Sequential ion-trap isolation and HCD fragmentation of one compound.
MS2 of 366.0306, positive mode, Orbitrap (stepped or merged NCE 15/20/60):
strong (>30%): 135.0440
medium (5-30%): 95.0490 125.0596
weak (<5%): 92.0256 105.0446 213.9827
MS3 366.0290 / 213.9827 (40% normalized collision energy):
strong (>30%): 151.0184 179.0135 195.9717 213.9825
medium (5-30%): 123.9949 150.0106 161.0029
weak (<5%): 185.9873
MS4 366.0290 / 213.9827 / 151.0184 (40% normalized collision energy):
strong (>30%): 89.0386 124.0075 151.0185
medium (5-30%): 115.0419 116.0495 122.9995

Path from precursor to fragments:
C17H14Cl2NO4+, minus C8H8O3 gives C9H6Cl2NO+, minus CClO gives C8H6ClN+
Precursor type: [M+H]+
Top-ranked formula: C17H13Cl2NO4
Assigned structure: COc1ccc(C(=O)CC2(O)C(=O)Nc3c(Cl)ccc(Cl)c32)cc1
Name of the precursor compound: YK-4-279
